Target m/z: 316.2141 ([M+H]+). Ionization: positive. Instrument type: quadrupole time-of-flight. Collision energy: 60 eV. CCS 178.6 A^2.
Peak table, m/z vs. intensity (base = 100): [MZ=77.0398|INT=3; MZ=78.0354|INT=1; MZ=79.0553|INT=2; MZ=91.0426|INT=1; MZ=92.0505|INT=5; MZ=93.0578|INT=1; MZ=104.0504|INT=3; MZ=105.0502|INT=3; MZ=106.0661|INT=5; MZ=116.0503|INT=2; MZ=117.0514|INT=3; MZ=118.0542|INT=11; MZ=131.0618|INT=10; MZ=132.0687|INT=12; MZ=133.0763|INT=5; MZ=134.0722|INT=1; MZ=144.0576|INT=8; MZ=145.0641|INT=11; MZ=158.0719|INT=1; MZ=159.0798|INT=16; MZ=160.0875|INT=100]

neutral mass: 315.2059
precursor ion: C17H26N5O+
fragments: 160.0875 C9H10N3+, 144.0576 C8H6N3+, 131.0618 C8H7N2+, 106.0661 C7H8N+, 92.0505 C6H6N+
formula: C17H25N5O
rdbe: 8
groups: secondary amine; tertiary amine; pyridine; morpholine; pyrazole
smiles: Cc1nn(C)c2ncc(CNCC3CN(C4CC4)CCO3)cc12
